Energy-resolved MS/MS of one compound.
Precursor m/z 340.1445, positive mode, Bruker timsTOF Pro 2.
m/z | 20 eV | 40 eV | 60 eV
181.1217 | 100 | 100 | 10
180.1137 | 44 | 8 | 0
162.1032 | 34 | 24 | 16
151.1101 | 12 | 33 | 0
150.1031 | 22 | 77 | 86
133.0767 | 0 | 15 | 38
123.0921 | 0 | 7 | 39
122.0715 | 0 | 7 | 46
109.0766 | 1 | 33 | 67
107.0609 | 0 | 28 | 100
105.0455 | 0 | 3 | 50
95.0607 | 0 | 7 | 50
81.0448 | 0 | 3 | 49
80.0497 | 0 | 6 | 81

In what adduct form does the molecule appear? [M+H]+
What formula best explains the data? C14H21N5O3S
Output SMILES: C(C)n1cc(C2OCCC2NS(=O)(=O)c2cn(C)c(C)n2)cn1
